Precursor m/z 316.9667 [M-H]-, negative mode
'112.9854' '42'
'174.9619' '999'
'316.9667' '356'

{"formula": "C10H8Cl2N4O2S", "groups": "sulfonamide; benzene ring; aryl chloride", "smiles": "O=S(=O)(NNc1ccc(Cl)nn1)c1ccc(Cl)cc1", "instrument": "Orbitrap ID-X", "collision_energy": "20% (normalized)"}
